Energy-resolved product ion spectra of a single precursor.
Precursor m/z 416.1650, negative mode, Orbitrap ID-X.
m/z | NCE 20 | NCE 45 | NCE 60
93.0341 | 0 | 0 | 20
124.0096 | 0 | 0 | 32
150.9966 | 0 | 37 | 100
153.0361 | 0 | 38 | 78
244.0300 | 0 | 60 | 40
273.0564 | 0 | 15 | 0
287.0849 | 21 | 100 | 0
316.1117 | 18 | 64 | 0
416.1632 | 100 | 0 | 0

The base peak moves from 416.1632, C21H26N3O4S-, at the lowest energy to 150.9966, C6H3N2OS-, at the highest.
Q: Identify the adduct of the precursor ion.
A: [M-H]-
Q: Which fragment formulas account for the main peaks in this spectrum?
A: 316.1117 C16H18N3O2S-; 287.0849 C15H15N2O2S-; 244.0300 C12H8N2O2S-; 153.0361 C6H7N3S-; 150.9966 C6H3N2OS-; 124.0096 C5H4N2S-; 93.0341 C6H5O-
Q: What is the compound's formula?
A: C21H27N3O4S
Q: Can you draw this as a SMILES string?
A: CC(C)Oc1ccc(C(=O)Nc2nc3c(s2)CN(C(=O)OC(C)(C)C)CC3)cc1
Q: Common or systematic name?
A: autogramin-2
